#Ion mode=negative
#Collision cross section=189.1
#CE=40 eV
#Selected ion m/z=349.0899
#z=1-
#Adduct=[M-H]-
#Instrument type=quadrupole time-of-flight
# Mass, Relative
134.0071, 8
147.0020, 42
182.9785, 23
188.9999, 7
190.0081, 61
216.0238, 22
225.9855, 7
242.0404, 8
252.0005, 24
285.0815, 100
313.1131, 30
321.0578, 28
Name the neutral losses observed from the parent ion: C2H4 (ethylene) to 321.0578, ClH (hydrogen chloride) to 313.1131. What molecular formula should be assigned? C16H19ClN4OS. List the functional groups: amide, tertiary amine, pyrrolidine, thiophene, pyrazole, aryl chloride. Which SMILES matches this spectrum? CC1CC(NC(=O)c2c[nH]nc2-c2ccc(Cl)s2)CN1C1CC1.
